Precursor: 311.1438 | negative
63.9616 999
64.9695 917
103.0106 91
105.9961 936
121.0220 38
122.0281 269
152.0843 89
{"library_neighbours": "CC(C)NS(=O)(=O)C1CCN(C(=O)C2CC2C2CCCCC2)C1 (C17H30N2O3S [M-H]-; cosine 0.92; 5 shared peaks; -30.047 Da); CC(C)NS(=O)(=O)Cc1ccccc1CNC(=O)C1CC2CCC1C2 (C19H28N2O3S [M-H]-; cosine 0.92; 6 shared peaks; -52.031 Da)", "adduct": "[M-H]-", "formula": "C15H24N2O3S", "groups": "amide, sulfonamide, benzene ring", "smiles": "CC(C)NS(=O)(=O)Cc1ccccc1CNC(=O)C(C)C", "name": "2-methyl-N-[(2-{[(propan-2-yl)sulfamoyl]methyl}phenyl)methyl]propanamide", "instrument": "Bruker timsTOF Pro 2", "collision_energy": "60 eV", "ccs": "170.2"}
